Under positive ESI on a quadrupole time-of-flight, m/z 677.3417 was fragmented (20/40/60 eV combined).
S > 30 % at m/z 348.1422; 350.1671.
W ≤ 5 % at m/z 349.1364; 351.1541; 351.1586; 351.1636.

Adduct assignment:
[2M+Na]+
What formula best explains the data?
C16H23F2N3O2
